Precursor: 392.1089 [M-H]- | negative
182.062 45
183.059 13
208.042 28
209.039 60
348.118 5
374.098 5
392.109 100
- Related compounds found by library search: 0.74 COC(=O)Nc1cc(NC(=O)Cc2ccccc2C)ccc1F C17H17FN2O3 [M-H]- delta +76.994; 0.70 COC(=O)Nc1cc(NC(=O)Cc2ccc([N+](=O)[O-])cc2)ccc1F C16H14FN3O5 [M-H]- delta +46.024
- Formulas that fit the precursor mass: C18H20FN3O4S (+0.8 ppm), C10H25ClFN7O2S2 (-5.6 ppm), C18H20F5NOS (-6.1 ppm); 145 CHNOPSFCl formulas within 10 ppm
- What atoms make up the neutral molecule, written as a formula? C18H20FN3O4S
- Note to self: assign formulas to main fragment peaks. 374.098 C18H17FN3O3S-, 348.118 C17H19FN3O2S-, 209.039 C9H9N2O2S-, 208.042 C10H7FNO3-, 183.059 C8H11N2OS-, 182.062 C9H9FNO2-
- Annotation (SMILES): CC(C)C(=O)Nc1nc(CC(=O)NC(Cc2ccc(F)cc2)C(=O)O)cs1
- Instrument: Bruker timsTOF Pro 2
- CE: 20 eV
- CCS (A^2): 203.9
